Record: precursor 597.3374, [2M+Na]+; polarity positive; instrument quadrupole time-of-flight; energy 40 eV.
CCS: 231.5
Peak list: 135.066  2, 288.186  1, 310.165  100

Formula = C15H21N5O
Smiles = O=C(NC(C)c1cccc(C)c1C)N(C)Cc1nnc[nH]1
